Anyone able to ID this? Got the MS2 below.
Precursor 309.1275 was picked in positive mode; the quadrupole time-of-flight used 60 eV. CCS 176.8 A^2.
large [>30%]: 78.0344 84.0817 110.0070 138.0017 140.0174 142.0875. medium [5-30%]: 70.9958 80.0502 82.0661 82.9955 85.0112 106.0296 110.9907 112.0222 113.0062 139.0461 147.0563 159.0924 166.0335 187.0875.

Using [M+H]+, the arithmetic 309.1275 - 1.0073 gives 308.1202 Da for M.
There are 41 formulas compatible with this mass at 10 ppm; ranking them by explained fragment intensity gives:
C15H20N2O3S +2.5 ppm, 100%
C9H21N6O2PS +5.8 ppm, 99%
C8H17FN8O2S +7.5 ppm, 99%
C10H18F2N6OS -9.3 ppm, 90%
Fragment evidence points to C15H20N2O3S; deviation +2.5 ppm, 7 rings plus double bonds.
Formulas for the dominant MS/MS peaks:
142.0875 C7H12NO2+, loss of C8H9NOS
140.0174 C6H6NOS+, loss of C9H15NO2
138.0017 C6H4NOS+, loss of C9H17NO2
112.0222 C5H6NS+, loss of C10H15NO3
110.0070 C5H4NS+, loss of C10H17NO3
84.0817 C5H10N+, loss of C10H11NO3S; tetrahydropyridinium (piperidine type)
78.0344 C5H4N+, loss of C10H17NO3S
Parts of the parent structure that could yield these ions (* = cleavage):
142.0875 *N1CCCCC1C(=O)OC
140.0174 *Sc1ccc(C(*)=O)cn1
138.0017 *Sc1ccc(C(*)=O)cn1
112.0222 *Sc1ccc(*)cn1
These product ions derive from CCSc1ccc(C(=O)N2CCCCC2C(=O)OC)cn1, molecular formula C15H20N2O3S.
